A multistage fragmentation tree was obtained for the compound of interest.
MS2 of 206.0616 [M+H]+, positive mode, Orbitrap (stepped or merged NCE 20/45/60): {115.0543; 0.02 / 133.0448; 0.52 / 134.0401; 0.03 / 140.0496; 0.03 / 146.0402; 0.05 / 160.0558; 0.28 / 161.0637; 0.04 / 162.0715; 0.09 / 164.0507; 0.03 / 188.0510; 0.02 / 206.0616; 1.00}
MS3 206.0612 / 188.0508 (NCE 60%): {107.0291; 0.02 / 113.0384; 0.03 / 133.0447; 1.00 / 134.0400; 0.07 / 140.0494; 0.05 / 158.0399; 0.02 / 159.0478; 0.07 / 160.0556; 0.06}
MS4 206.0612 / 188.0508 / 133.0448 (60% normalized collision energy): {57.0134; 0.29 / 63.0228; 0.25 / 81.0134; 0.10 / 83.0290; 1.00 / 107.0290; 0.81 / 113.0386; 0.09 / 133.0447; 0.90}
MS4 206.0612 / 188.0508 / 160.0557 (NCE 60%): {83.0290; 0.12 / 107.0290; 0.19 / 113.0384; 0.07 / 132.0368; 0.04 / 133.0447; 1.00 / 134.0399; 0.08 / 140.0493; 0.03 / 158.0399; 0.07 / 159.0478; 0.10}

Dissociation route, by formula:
C11H9FNO2+, minus H2O gives C11H7FNO+, minus C2HNO gives C9H6F+
C11H9FNO2+, minus H2O gives C11H7FNO+, minus CO gives C10H7FN+
{"formula": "C11H8FNO2", "smiles": "Cc1nc2cc(F)ccc2cc1C(=O)O"}
